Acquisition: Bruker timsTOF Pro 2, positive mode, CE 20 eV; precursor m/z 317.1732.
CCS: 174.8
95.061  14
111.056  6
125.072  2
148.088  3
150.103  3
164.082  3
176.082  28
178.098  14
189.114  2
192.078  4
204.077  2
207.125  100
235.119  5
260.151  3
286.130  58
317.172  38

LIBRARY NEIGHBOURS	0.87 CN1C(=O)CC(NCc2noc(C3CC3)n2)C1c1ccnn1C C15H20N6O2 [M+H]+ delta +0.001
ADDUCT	[M+H]+
NEUTRAL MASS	316.1648
CANDIDATE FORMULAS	C14H25ClN4O2 (-2.2 ppm), C15H20N6O2 (+3.6 ppm), C17H26F2OS (-4.2 ppm), C10H21ClN10 (+6.3 ppm); 30 CHNOPSFCl formulas within 10 ppm
FORMULA	C15H20N6O2
FRAGMENTS	286.130 C14H16N5O2+, 235.119 C11H15N4O2+, 207.125 C10H15N4O+, 192.078 C9H10N3O2+, 178.098 C9H12N3O+, 176.082 C9H10N3O+, 111.056 C5H7N2O+, 95.061 C5H7N2+
NEUTRAL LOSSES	CH5N (methylamine) to 286.130
SMILES	CN1C(=O)CC(NCc2nc(C3CC3)no2)C1c1ccnn1C
